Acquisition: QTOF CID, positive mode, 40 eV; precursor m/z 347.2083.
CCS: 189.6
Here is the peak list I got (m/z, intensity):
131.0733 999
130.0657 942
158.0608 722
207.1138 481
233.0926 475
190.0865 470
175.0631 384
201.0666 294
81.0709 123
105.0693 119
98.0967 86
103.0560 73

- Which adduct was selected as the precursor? [M+H]+
- Molecular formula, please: C18H26N4O3
- Give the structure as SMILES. COC(=O)c1ccc(CNC(=O)NC2CCC(CN)C2)nc1C1CC1
